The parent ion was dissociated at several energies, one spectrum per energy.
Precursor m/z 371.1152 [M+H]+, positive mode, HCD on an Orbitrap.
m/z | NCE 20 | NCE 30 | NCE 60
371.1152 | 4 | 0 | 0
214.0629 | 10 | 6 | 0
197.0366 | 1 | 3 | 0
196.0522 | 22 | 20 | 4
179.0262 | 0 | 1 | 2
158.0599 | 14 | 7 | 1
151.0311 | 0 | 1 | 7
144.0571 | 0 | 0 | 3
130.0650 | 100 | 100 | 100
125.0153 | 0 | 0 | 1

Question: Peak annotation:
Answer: 196.0522 C10H11ClNO+; 158.0599 C10H8NO+; 130.0650 C9H8N+
Question: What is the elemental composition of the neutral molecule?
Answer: C20H19ClN2O3
Question: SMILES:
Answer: O=C(O)CC(CNC(=O)Cc1c[nH]c2ccccc12)c1ccc(Cl)cc1
